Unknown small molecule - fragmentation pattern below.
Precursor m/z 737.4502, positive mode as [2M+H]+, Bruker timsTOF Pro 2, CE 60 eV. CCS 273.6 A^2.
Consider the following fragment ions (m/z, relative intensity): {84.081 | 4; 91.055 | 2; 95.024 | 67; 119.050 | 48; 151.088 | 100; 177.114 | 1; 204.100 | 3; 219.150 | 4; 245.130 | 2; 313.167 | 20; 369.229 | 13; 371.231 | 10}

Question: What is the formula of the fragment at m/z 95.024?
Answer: C4H3N2O+
Question: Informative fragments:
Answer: 84.081 = tetrahydropyridinium (piperidine type)
Question: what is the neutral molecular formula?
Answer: C21H28N4O2
Question: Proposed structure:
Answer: Cc1ccccc1C(=O)NC1CCN(C(=O)c2cnn(C(C)(C)C)c2)CC1
